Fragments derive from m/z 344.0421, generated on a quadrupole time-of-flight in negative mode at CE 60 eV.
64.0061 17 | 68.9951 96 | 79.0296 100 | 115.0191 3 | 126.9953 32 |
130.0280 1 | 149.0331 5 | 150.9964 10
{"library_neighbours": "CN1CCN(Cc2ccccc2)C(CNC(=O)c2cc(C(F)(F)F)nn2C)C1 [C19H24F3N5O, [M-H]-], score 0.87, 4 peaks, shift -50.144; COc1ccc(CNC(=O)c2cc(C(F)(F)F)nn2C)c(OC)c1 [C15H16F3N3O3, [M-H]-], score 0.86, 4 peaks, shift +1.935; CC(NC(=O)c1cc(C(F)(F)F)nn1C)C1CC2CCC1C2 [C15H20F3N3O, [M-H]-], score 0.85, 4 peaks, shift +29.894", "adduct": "[M-H]-", "formula": "C14H11ClF3N3O2", "precursor_ion": "C14H10ClF3N3O2-", "fragments": "149.0331 C5H4F3N2-; 79.0296 C4H3N2-; 68.9951 CF3-", "smiles": "Cn1nc(C(F)(F)F)cc1C(=O)NC1COc2c(Cl)cccc21"}
